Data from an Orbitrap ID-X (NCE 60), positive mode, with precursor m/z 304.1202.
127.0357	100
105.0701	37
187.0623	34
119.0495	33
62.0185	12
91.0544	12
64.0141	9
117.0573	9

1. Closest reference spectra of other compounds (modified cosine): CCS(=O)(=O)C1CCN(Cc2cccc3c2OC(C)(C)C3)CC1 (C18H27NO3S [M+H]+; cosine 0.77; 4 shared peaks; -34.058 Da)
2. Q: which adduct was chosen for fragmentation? [M+H]+
3. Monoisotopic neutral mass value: 303.1120
4. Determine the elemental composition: C17H13N5O
